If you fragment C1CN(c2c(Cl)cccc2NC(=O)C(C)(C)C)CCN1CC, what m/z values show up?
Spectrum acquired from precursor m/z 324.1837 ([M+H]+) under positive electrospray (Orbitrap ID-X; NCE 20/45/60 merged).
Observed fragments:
strong (>30%): 324.1836 [C17H27ClN3O+] 57.0697 [C4H9+]
medium (5-30%): 135.0799 107.0487
weak (<5%): 249.1057 240.1381 240.1269 [C12H19ClN3+] 238.1112 [C12H17ClN3+] 209.0719 179.0374 [C9H8ClN2+] 72.0806 [C4H10N+]
